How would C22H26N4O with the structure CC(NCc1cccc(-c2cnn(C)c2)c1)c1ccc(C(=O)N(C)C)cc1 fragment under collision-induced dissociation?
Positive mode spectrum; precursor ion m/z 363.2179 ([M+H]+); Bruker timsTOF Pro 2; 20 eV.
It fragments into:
171.092:4[C11H11N2+] 176.107:11[C11H14NO+] 188.119:2[C11H14N3+] 318.161:100[C20H20N3O+] 363.219:72[C22H27N4O+]
Collision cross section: 185.8
